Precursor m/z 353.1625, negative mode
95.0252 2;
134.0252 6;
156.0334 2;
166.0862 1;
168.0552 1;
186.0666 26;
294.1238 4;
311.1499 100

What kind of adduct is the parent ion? [M-H]-. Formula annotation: C19H22N4O3. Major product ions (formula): 311.1499 C17H19N4O2-; 186.0666 C10H8N3O-; 134.0252 C7H4NO2-. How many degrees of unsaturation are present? 11. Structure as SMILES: CC(=O)NC(C(=O)Nc1ccc(Oc2cnccn2)cc1)C1CCCC1. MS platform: Bruker timsTOF Pro 2. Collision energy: 40 eV. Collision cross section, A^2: 204.4.
